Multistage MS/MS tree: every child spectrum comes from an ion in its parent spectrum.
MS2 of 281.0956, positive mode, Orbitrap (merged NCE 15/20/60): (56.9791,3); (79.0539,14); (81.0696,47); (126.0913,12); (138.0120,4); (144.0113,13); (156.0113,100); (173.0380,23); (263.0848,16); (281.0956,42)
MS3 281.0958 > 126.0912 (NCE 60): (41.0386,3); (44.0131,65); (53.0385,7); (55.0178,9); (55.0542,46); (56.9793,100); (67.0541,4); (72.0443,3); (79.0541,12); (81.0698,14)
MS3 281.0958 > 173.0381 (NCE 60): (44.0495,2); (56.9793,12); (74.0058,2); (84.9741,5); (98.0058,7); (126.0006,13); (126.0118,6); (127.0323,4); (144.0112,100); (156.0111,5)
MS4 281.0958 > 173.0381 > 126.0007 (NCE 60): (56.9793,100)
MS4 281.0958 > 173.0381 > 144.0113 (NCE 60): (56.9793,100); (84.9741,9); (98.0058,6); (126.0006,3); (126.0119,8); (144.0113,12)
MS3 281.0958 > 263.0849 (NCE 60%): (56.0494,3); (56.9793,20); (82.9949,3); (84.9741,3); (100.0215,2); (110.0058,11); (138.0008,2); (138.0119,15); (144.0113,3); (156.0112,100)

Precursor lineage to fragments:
C13H17N2O3S+ -(C6H5NO2S)-> C7H12NO+
C13H17N2O3S+ -(C7H8O)-> C6H9N2O2S+ -(CH5NO)-> C5H4NOS+
C13H17N2O3S+ -(C7H8O)-> C6H9N2O2S+ -(CH3N)-> C5H6NO2S+
C13H17N2O3S+ -(H2O)-> C13H15N2O2S+
1. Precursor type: [M+H]+
2. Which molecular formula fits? C13H16N2O3S
3. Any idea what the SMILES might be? O=C(O)c1csc(CCNC(=O)C2CC=CCC2)n1
